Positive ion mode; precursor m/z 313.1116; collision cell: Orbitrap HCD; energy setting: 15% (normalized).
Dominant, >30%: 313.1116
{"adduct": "[M+H]+", "formula": "C16H16N4OS", "smiles": "O=C(NCc1ccc(-n2ccnc2)nc1)c1cc(C)c(C)s1"}
